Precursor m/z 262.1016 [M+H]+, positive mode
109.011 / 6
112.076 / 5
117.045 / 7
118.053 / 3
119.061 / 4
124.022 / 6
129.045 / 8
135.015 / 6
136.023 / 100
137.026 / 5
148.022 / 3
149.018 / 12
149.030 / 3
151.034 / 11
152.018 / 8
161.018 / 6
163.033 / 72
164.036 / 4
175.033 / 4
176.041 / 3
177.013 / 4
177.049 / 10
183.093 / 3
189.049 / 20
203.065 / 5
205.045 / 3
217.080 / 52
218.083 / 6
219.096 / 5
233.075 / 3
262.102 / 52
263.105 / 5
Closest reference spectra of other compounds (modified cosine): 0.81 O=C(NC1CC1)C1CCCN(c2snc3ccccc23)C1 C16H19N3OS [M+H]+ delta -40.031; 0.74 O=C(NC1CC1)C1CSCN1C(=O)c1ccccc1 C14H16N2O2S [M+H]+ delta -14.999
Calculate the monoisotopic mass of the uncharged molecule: 261.0936
From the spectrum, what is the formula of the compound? C13H15N3OS
What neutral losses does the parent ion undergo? CH3NO (formamide (or NH3 + CO)) to 217.080
What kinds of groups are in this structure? amide; benzene ring; piperidine
Annotation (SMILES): NC(=O)C1CCCN(c2snc3ccccc23)C1
Which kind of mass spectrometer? Bruker timsTOF Pro 2
CE: 40 eV
Collision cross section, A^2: 154.0
